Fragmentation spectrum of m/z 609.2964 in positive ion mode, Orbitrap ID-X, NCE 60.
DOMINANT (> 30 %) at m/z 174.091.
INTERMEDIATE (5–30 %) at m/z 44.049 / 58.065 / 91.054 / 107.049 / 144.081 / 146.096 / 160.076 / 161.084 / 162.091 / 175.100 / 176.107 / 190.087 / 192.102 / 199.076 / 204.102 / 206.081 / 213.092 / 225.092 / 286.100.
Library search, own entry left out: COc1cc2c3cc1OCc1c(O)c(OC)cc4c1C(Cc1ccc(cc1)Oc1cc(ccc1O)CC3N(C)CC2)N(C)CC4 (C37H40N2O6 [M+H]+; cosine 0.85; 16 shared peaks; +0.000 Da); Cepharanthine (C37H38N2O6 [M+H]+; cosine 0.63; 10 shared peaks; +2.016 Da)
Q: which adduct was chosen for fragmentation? [M+H]+
Neutral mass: 608.2886
MolecularFormula: C37H40N2O6
Main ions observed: 107.049 C7H7O+; 91.054 C7H7+; 58.065 C3H8N+; 44.049 C2H6N+
Are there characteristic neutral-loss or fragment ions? 107.049 = hydroxybenzyl; 91.054 = benzyl/tropylium
Please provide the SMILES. COc1cc2c3cc1Oc1c(OC)c(OC)cc4c1C(Cc1ccc(O)c(c1)Oc1ccc(cc1)CC3N(C)CC2)N(C)CC4
Identity: Berbamine
Exam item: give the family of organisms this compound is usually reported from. Berberidaceae
